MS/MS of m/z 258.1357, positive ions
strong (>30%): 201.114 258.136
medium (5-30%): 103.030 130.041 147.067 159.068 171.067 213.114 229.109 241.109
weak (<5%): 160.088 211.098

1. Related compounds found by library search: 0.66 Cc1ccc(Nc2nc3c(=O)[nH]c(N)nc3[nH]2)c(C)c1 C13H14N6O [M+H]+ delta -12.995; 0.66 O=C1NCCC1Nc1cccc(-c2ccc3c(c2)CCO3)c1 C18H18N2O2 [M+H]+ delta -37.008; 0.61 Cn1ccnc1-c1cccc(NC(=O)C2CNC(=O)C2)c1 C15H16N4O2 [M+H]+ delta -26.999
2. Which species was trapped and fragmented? [M+H]+
3. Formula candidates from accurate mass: C13H15N5O (+3.0 ppm), C12H20ClN3O (-4.1 ppm), C8H21FN3O3P (-7.9 ppm), C8H15F4N5 (+8.0 ppm); 12 CHNOPSFCl formulas within 10 ppm
4. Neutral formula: C13H15N5O
5. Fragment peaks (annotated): 241.109 C13H13N4O+; 229.109 C12H13N4O+; 213.114 C12H13N4+; 201.114 C11H13N4+; 171.067 C9H7N4+; 159.068 C8H7N4+; 147.067 C7H7N4+; 130.041 C7H4N3+
6. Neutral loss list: H3N (ammonia) to 241.109, CH3NO (formamide (or NH3 + CO)) to 213.114
7. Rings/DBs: 9
8. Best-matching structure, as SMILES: CC1(C)CNC(=O)C1Nc1ccc2nccnc2n1
9. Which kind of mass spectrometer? Bruker timsTOF Pro 2
10. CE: 20/40/60 eV combined
11. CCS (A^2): 157.8
